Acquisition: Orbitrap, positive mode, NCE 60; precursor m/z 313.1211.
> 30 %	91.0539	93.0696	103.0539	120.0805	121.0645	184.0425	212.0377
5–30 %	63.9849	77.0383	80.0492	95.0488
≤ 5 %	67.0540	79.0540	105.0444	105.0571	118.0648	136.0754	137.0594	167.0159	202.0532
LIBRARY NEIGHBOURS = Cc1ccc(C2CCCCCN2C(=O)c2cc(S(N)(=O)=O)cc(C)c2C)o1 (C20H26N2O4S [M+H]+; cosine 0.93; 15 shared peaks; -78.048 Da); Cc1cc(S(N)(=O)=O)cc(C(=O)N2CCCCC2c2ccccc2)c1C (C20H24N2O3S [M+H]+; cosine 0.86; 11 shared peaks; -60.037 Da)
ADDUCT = [M+H]+
CANDIDATE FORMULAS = C7H15ClF2N10 (+0.2 ppm), C9H18ClF5N4 (-0.6 ppm), C14H20N2O4S (-1.8 ppm), C22H16O2 (-3.9 ppm), C14H18ClFN4O (-4.8 ppm); 25 CHNOPSFCl formulas within 5 ppm
FORMULA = C14H20N2O4S
PRECURSOR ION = C14H21N2O4S+
FRAGMENTS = 212.0377 C9H10NO3S+, 184.0425 C8H10NO2S+, 120.0805 C8H10N+, 103.0539 C8H7+, 95.0488 C6H7O+
SMILES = O=C(NCC1CCCO1)c1cc(S(N)(=O)=O)cc(C)c1C
